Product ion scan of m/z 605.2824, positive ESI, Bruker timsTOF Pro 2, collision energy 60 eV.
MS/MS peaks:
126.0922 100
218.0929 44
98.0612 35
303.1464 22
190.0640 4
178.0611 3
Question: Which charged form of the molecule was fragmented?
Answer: [2M+H]+
Question: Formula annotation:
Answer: C15H18N4O3
Question: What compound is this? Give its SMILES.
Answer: N#Cc1cn(C2CC2)c(=O)n(CCCN2CCCC2=O)c1=O
